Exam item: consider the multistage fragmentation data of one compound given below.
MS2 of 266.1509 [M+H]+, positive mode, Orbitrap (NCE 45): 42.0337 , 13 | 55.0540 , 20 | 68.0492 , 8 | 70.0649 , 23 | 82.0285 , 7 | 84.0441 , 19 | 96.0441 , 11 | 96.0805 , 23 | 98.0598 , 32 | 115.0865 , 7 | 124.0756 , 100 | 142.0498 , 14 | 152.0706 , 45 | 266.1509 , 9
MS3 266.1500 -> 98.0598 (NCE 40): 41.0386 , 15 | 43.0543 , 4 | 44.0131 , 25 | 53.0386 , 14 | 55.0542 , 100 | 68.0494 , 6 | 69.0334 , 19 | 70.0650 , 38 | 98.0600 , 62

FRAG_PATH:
C13H20N3O3+ -(C8H12N2O2)-> C5H8NO+
Best-fit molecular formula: C13H19N3O3
Structure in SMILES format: Cc1nc(C(C)C)oc1C(=O)N1CCC(C(N)=O)C1
